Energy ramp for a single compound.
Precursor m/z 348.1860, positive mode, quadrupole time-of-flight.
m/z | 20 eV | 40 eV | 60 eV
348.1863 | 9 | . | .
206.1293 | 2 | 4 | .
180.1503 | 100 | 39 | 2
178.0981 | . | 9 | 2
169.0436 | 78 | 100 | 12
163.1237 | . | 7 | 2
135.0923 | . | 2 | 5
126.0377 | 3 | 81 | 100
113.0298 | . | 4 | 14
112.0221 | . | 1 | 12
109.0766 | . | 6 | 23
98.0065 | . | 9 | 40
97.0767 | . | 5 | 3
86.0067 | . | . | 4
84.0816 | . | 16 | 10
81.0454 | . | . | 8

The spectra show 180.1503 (C10H18N3+) as the strongest signal at low energy, with 126.0377 (C6H8NS+) taking its place at high energy.
1. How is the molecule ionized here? [M+H]+
2. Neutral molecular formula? C17H25N5OS
3. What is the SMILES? CCn1cc(C2CCN(C(=O)NCC(C)c3nccs3)CC2)cn1
